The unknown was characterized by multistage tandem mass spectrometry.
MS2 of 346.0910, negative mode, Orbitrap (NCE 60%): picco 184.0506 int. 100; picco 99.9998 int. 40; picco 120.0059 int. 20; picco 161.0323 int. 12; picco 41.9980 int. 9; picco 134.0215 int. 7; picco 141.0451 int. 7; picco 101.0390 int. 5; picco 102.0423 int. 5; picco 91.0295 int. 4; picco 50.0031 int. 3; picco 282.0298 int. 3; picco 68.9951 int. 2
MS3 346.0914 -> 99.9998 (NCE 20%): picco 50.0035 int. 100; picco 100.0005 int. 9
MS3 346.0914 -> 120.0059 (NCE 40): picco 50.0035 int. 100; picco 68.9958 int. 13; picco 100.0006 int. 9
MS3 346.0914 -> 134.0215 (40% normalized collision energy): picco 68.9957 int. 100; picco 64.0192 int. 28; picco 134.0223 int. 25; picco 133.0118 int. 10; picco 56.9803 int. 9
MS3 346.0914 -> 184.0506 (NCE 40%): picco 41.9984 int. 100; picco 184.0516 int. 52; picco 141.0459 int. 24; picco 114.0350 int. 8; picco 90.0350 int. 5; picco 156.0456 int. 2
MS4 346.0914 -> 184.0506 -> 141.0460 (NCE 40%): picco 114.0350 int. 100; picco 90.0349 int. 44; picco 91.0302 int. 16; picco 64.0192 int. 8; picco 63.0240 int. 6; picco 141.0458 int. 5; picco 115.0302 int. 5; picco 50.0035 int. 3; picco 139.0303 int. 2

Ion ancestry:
C16H11F3N5O- -(C6H5F3N2)-> C10H6N3O- -(CHNO)-> C9H5N2-
ADDUCT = [M-H]-
FORMULA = C16H12F3N5O
SMILES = Cc1nc(C(=O)Nc2cccc(-c3ccn[nH]3)c2)cc(C(F)(F)F)n1
